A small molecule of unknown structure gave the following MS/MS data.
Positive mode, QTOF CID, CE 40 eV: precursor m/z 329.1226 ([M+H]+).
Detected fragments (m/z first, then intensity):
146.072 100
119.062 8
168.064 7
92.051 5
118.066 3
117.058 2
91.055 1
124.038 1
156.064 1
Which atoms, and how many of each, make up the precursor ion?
C14H16F3N4O2+
Which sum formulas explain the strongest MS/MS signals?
168.064 C6H9F3NO+
Neutral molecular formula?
C14H15F3N4O2
Which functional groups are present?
amide, methoxy, pyridine, pyrazole, trifluoromethyl
Proposed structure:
c12ncc(C)cc1cnn2CC(=O)N1CC(OC)(C(F)(F)F)C1
